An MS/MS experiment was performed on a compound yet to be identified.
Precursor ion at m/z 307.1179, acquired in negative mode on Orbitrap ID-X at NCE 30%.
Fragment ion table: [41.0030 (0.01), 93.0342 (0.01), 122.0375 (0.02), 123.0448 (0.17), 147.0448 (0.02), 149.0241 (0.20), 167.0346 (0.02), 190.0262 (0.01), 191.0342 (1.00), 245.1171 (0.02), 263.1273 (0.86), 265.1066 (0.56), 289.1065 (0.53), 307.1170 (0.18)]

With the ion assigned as [M-H]-, the free molecule has mass 307.1179 + 1.0073 = 308.1252.
17 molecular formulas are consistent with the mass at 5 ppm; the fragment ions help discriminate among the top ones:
C14H22F2O3S -1.9 ppm, 94%
C9H17FN6O5 +2.4 ppm, 93%
C16H20O6 -2.6 ppm, 100%
C9H20N6O4S -4.9 ppm, 94%
Fragment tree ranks C16H20O6 first (-2.6 ppm, RDBE 7).
Breaking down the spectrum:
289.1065 C16H17O5-, loss of water (H2O)
265.1066 C14H17O5-, loss of C2H2O
263.1273 C15H19O4-, loss of carbon dioxide (CO2)
Annotation: O=C1CC(O)CCCC(C)OC(=O)Cc2cc(O)cc(O)c21, C16H20O6
Which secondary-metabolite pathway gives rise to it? Polyketides > Macrolides > Zearalenones
